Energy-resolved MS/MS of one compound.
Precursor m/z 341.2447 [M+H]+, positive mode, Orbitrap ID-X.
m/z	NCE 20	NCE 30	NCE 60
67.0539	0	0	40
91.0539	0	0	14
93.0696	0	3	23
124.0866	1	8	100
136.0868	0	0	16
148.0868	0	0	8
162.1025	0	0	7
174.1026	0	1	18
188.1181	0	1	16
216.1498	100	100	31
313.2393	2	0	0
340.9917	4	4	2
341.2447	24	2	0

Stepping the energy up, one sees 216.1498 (C13H18N3+) lose its lead to 124.0866 (C6H10N3+).
1. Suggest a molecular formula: C19H28N6
2. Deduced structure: Cc1cc(C)nc(N2C3CCC2CC(n2cc(C(C)(C)C)nn2)C3)n1
